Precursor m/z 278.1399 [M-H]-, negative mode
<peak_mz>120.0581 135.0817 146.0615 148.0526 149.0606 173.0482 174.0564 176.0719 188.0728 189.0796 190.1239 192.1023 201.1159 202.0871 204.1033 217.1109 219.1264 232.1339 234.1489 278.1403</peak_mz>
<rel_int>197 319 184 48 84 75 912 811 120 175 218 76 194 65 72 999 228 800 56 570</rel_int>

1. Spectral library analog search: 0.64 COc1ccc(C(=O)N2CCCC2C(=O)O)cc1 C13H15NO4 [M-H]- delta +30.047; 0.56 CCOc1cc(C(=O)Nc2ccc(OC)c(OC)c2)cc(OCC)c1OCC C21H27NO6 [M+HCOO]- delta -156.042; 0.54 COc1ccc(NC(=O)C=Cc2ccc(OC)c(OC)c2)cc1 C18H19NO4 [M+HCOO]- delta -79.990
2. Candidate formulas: C15H21NO4 (+0.4 ppm), C10H22ClN5O2 (+3.5 ppm), C9H22N5O3P (+4.1 ppm), C16H17N5 (-4.4 ppm), C8H18FN7O3 (+5.9 ppm); 13 CHNOPSFCl formulas within 10 ppm
3. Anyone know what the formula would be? C15H21NO4
4. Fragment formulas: 232.1339 C14H18NO2-, 217.1109 C13H15NO2-, 176.0719 C10H10NO2-, 174.0564 C10H8NO2-, 135.0817 C9H11O-
5. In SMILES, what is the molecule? CCCN(CC(=O)O)C(=O)c1cc(C)c(OC)c(C)c1
6. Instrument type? Bruker timsTOF Pro 2
7. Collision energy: stepped 20/40/60 eV
8. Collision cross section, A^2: 174.2
